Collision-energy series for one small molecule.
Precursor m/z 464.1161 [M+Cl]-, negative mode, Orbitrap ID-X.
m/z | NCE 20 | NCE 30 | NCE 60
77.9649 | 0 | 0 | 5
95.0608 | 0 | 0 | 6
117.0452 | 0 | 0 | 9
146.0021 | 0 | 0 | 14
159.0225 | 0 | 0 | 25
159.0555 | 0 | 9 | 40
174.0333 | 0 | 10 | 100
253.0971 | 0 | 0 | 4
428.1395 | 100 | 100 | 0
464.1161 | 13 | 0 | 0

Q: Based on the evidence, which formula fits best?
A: C20H23N5O4S
Q: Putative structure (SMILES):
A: CCn1cnc(S(=O)(=O)N2CCC(C(=O)Nc3cccc(-c4ccno4)c3)CC2)c1
Q: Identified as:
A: 1-[(1-ETHYL-1H-IMIDAZOL-4-YL)SULFONYL]-N-[3-(1,2-OXAZOL-5-YL)PHENYL]PIPERIDINE-4-CARBOXAMIDE
